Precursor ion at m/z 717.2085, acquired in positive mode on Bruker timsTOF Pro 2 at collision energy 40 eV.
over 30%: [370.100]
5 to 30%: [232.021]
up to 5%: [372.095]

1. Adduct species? [2M+Na]+
2. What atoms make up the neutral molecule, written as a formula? C17H18FN3O2S
